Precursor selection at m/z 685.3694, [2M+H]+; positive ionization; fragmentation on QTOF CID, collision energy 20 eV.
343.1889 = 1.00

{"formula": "C17H22N6O2", "fragments": "343.1889 C17H23N6O2+"}
